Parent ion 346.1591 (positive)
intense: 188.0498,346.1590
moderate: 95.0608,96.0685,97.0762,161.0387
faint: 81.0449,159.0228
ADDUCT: [M+H]+
FORMULA: C18H23N3O2S
PRECURSOR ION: C18H24N3O2S+
FRAGMENTS: 97.0762 C5H9N2+; 96.0685 C5H8N2+; 95.0608 C5H7N2+
RDBE: 9
SMILES: Cc1cccc(C2=CCN(S(=O)(=O)c3c(C)cnn3C)CC2)c1C
INSTRUMENT: Bruker timsTOF Pro 2
COLLISION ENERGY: stepped 20/40/60 eV
CCS: 186.4
